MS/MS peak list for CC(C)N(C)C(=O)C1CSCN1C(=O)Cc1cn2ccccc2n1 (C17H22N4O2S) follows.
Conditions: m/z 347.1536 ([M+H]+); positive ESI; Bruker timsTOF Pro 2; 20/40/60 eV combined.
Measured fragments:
78.0342   48 [C5H4N+],
88.0218   45 [C3H6NS+],
105.0454   157,
131.0613   1000 [C8H7N2+],
159.0562   699 [C9H7N2O+],
171.0560   35 [C10H7N2O+],
246.0702   114 [C12H12N3OS+],
274.0650   95 [C13H12N3O2S+],
347.1548   405 [C17H23N4O2S+]
